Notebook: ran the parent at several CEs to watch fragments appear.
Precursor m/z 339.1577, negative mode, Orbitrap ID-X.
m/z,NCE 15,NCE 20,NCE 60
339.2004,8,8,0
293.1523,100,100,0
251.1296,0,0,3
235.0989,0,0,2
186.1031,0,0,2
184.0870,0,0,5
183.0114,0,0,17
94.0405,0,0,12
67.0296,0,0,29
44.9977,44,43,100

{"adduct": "[M+HCOO]-", "fragments": "293.1523 C16H17N6-, 94.0405 C4H4N3-", "formula": "C16H18N6", "smiles": "CC(C)c1ccc2ncnc(NCc3nccc(N)n3)c2c1"}
